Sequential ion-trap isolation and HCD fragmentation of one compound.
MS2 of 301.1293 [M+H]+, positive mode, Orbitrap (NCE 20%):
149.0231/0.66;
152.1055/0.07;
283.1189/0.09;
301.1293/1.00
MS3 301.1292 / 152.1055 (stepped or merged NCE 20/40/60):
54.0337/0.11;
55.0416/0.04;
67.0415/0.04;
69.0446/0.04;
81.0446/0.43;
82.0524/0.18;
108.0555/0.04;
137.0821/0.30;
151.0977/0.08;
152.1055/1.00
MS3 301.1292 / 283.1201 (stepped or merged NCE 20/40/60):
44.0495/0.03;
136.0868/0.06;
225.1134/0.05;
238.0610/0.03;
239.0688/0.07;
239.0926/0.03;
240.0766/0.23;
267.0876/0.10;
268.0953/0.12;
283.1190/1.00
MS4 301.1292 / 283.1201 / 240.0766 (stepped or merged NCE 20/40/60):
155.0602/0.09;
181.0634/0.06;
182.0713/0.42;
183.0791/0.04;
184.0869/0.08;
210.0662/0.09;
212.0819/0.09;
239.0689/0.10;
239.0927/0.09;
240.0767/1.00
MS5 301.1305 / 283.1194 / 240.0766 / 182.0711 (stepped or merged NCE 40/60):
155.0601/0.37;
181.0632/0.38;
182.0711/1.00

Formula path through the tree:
C15H17N4O3+, minus C8H5O3 gives C7H12N4+
C15H17N4O3+, minus H2O gives C15H15N4O2+, minus C2H5N gives C13H10N3O2+, minus C2H2O2 gives C11H8N3+
{"formula": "C15H16N4O3", "smiles": "CN(C)c1nccc(CNC(=O)c2ccc3c(c2)OCO3)n1"}
